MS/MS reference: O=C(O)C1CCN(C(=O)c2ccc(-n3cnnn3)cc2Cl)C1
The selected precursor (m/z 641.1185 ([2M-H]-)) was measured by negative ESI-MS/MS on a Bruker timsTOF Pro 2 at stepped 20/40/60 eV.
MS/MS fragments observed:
320.0556 999 C13H11ClN5O3-
248.0594 152
115.0296 114
292.0491 108
151.0066 93
114.0557 53 C5H8NO2-
179.0128 37 C7H4ClN4-
641.1166 21
